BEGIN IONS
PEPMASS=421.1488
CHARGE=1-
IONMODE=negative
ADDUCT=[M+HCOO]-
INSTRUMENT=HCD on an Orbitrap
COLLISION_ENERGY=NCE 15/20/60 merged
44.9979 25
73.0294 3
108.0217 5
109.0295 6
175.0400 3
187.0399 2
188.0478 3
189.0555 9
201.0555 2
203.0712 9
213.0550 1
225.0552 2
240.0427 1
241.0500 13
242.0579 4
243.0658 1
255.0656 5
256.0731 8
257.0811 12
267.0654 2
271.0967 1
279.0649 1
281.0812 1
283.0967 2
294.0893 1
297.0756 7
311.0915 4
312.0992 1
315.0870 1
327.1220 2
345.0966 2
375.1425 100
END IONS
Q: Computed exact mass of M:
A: 376.1522
Q: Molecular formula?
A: C20H24O7
Q: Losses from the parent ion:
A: CH2O2 (formic acid from the adduct) to 375.1425
Q: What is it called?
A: Cycloolivil
Q: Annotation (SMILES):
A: COc1cc(C2c3cc(O)c(OC)cc3CC(O)(CO)C2CO)ccc1O
Q: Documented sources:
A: Cerbera manghas, Olea capensis and others
